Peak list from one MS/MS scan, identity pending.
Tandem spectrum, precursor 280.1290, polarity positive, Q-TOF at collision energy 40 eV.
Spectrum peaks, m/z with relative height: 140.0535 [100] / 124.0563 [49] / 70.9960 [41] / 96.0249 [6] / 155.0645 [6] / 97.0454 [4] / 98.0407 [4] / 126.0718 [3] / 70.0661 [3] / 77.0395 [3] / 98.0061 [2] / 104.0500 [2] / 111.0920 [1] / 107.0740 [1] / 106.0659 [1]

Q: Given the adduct [M+H]+, what is the neutral mass? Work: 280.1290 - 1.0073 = 279.1217 Da.
Mass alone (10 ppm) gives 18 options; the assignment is C14H18FN3S, error +4.2 ppm, RDBE 7.
Reading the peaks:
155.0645 C7H11N2S+, loss of C7H8FN
140.0535 C7H10NS+, loss of C7H9FN2
124.0563 C7H7FN+, loss of C7H12N2S
98.0407 C5H5FN+, loss of C9H14N2S
96.0249 C5H3FN+, loss of C9H16N2S
Taken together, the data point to [(1S)-1-(5-fluoropyridin-3-yl)ethyl]({[2-(propan-2-yl)-1,3-thiazol-4-yl]methyl})amine (C14H18FN3S; c1(C(C)C)nc(CNC(C)c2cncc(F)c2)cs1).
